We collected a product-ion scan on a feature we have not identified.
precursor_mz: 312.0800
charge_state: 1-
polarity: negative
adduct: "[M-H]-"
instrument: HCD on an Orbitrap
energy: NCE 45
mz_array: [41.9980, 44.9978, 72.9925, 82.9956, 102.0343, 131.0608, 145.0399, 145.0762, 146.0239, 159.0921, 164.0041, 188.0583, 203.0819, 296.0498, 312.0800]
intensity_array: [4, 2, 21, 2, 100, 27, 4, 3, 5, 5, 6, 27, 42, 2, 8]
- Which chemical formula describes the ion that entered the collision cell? C16H14N3O2S-
- What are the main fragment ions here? 188.0583 C10H8N2O2-; 131.0608 C8H7N2-; 102.0343 C7H4N-
- The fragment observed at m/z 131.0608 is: C8H7N2-
- Mass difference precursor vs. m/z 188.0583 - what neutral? C6H6NS
- Which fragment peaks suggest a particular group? 41.9980 = cyanate
- Proposed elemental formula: C16H15N3O2S
- Name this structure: 4-(DIMETHYLAMINO)-N-[3-(THIOPHEN-2-YL)-1,2-OXAZOL-5-YL]BENZAMIDE
- In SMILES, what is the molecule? CN(C)c1ccc(C(=O)Nc2cc(-c3cccs3)no2)cc1
